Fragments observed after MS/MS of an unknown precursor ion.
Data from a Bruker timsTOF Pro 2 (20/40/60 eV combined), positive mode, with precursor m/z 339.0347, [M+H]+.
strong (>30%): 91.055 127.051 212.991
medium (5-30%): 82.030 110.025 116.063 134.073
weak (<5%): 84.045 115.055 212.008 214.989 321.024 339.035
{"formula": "C14H15BrN2O3", "smiles": "Cc1nocc1C(=O)NC(C)(CO)c1cccc(Br)c1"}
